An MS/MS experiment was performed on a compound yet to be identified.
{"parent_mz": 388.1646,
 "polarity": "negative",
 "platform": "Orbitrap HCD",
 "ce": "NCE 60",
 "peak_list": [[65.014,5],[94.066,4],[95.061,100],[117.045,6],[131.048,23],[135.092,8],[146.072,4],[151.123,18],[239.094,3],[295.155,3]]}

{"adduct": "[M+Cl]-", "formula": "C18H23N7O", "groups": "amide; benzene ring; pyrazole", "smiles": "CCc1c(C(=O)Nc2cccc(-c3nnnn3C)c2)cnn1C(C)(C)C"}
